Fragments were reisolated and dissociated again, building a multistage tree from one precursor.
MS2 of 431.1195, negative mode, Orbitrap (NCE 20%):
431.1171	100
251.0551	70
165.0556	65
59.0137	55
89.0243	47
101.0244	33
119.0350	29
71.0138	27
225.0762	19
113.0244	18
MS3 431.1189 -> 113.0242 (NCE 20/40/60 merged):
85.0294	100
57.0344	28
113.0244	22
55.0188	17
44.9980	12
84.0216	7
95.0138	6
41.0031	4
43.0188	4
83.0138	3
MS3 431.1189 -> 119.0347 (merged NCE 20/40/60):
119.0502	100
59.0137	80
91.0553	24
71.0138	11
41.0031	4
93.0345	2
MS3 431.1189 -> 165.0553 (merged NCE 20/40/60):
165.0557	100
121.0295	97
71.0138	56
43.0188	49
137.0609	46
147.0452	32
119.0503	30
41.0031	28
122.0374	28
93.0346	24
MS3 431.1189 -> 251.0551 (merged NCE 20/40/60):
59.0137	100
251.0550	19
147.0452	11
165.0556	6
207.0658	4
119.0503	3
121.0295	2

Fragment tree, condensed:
C18H23O12- -(C13H18O9)-> C5H5O3-
C18H23O12- -(C14H16O8)-> C4H7O4-
C18H23O12- -(C9H14O9)-> C9H9O3-
C18H23O12- -(C6H12O6)-> C12H11O6-
1. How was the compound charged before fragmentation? [M-H]-
2. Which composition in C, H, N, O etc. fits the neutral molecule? C18H24O12
3. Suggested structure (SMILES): CC(=O)OCC1=CC(O)C2C(C(=O)O)=COC(OC3OC(CO)C(O)C(O)C3O)C12
4. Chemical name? Asperulosidic acid
5. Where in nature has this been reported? Morinda citrifolia, Morinda elliptica and others
